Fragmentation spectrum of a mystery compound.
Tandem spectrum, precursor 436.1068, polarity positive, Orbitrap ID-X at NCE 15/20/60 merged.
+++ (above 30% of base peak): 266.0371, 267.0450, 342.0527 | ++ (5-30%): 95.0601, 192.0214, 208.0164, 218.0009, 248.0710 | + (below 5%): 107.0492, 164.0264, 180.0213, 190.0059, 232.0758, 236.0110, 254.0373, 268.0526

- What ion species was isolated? [M+H]+
- Proposed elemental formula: C23H18ClN3O4
- Moieties: carboxylic acid, phenol, aniline nitrogen, benzene ring, pyridine, aryl chloride
- Any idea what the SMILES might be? O=C(O)COc1ccccc1C(Nc1ccccn1)c1cc(Cl)c2cccnc2c1O
- Chemical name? Mcl1-IN-1
